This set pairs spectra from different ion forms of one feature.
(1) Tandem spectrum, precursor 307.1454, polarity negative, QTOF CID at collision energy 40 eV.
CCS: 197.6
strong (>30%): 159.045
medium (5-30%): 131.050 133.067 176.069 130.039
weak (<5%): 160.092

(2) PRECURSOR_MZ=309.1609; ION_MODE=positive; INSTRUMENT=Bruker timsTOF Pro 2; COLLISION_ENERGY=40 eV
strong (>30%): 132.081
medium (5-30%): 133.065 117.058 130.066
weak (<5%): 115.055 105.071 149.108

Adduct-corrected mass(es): 308.1527 from 307.1454 as [M-H]-; 308.1536 from 309.1609 as [M+H]+.
Formula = C19H20N2O2
Fragments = from the [M+H]+ precursor, 133.065 C9H9O+; 132.081 C9H10N+; 130.066 C9H8N+; 117.058 C8H7N+
Smiles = C(=O)(NC1CCc2ncccc2C1)C1CCc2cccc(O)c21
